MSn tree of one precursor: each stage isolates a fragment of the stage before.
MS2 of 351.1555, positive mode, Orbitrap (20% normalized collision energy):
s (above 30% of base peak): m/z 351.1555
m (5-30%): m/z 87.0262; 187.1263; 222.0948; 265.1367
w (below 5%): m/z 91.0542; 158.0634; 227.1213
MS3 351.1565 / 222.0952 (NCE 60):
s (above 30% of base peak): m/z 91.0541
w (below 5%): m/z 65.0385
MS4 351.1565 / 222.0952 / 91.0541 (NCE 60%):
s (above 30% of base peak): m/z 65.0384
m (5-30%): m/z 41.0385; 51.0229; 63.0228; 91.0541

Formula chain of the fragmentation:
C18H27N2OS2+, minus C6H11NS gives C12H16NOS+, minus C5H9NOS gives C7H7+
Adduct	[M+H]+
Formula	C18H26N2OS2
Smiles	O=C(CSCc1ccccc1)N1CCCN(C2CCSC2)CC1
